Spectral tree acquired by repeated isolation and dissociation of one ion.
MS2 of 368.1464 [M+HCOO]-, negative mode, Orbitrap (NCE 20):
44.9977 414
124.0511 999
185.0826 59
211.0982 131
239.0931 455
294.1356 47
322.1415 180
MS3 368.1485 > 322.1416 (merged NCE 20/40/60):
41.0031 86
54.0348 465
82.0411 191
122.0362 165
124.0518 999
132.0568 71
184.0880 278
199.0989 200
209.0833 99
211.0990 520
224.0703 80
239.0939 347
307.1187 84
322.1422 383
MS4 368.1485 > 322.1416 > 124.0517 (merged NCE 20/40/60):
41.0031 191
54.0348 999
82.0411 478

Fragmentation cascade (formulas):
C17H18N7O3- -(CH2O2)-> C16H16N7O- -(C11H10N4)-> C5H6N3O-
Molecular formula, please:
C16H17N7O
Tentative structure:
Cc1cc(N2CC(O)(c3cnnn3C)C2)nc(-c2ccccn2)n1
